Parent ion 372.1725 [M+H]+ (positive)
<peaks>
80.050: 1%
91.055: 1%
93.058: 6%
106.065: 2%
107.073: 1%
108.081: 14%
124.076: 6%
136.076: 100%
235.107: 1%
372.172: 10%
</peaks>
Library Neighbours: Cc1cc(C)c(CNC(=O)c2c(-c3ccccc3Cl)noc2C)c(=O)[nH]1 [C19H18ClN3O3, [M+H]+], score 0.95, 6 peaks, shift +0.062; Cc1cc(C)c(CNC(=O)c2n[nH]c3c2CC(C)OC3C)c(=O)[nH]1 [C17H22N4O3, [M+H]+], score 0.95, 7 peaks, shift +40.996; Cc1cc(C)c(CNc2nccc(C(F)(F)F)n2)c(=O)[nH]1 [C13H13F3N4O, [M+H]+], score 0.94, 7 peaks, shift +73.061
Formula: C20H22FN3O3
Smiles: Cc1cc(C)c(CNC(=O)C2CC(=O)N(c3ccc(C)c(F)c3)C2)c(=O)[nH]1
Instrument: Bruker timsTOF Pro 2
Collision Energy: 20/40/60 eV combined
Ccs: 181.0
